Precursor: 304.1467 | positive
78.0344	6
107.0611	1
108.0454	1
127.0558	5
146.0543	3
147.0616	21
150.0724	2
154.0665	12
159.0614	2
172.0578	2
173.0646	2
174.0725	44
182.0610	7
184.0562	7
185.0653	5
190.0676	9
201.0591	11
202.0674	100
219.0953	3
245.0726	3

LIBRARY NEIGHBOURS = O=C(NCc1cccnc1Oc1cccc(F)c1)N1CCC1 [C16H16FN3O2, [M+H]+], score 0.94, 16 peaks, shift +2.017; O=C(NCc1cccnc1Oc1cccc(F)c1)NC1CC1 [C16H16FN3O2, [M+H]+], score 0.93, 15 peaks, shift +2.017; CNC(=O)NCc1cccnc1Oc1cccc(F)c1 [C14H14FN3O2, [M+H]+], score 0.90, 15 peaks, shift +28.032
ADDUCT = [M+H]+
NEUTRAL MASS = 303.1383
FORMULA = C16H18FN3O2
FRAGMENTS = 202.0674 C12H9FNO+; 201.0591 C12H8FNO+; 174.0725 C11H9FN+
SMILES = CC(C)NC(=O)NCc1cccnc1Oc1cccc(F)c1
INSTRUMENT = Bruker timsTOF Pro 2
COLLISION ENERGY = 40 eV
CCS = 172.9
